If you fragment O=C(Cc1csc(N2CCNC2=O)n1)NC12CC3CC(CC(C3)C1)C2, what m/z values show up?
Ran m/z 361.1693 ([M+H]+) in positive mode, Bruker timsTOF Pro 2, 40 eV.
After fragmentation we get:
79.0546, 0.03 "C6H7+"; 93.0702, 0.07 "C7H9+"; 107.0857, 0.06 "C8H11+"; 135.1173, 1.00 "C10H15+"; 316.1482, 0.03 "C17H22N3OS+"
